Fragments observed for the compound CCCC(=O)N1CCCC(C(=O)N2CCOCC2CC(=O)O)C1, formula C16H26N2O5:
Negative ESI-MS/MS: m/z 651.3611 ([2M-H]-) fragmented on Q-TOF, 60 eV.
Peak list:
124.077 (3), 144.067 (100), 211.147 (5), 281.187 (10)
CCS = 246.8
